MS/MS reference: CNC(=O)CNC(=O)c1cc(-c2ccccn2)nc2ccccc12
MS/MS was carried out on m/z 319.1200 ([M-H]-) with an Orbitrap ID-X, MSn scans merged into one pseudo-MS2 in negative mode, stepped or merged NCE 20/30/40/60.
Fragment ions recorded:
41.998 100
113.036 89
319.120 54
205.077 14
85.040 11
223.088 5
288.078 5
244.088 4
